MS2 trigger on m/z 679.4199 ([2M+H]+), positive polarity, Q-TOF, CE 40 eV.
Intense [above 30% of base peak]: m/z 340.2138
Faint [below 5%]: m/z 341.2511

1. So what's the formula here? C19H25N5O
2. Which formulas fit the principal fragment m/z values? 340.2138 C19H26N5O+
